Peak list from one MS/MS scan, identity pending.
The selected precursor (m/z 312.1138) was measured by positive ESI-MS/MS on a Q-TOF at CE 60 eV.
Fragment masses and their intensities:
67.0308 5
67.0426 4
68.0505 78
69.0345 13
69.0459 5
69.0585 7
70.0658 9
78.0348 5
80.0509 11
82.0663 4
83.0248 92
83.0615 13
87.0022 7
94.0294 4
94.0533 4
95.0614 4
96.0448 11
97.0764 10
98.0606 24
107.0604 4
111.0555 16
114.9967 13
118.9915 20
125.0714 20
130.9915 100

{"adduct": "[M+H]+", "formula": "C12H17N5O3S", "name": "5-{1-[(1-ethyl-1H-pyrazol-5-yl)sulfonyl]pyrrolidin-3-yl}-3-methyl-1,2,4-oxadiazole", "smiles": "CCn1nccc1S(=O)(=O)N1CCC(c2nc(C)no2)C1"}
